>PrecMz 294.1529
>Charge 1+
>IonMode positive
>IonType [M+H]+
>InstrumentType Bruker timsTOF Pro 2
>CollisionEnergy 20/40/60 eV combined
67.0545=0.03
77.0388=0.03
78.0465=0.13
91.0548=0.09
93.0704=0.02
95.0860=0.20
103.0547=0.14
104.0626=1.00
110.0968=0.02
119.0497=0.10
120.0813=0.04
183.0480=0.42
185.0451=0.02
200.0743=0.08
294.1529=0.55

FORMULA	C16H23NO2S
NAME	N-{[4-(methanesulfonylmethyl)phenyl]methyl}bicyclo[2.2.1]heptan-2-amine
SMILES	CS(=O)(=O)Cc1ccc(CNC2CC3CCC2C3)cc1
